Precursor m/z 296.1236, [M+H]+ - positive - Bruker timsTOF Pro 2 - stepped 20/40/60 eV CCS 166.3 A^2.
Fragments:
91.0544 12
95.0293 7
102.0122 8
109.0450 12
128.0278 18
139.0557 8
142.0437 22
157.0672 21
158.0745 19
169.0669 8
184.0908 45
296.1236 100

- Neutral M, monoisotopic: 295.1155
- Formulas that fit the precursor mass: C8H18ClN7O3 (+1.2 ppm), C14H18FN3OS (+2.9 ppm), C9H18F5N3S (+7.3 ppm), C7H15F2N9S (+8.1 ppm); 29 CHNOPSFCl formulas within 10 ppm
- Deduce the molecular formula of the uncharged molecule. C14H18FN3OS
- Any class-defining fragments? 109.0450 = fluorobenzyl
- Annotated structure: n1nc(SCCOc2ccccc2F)[nH]c1C(C)(C)C
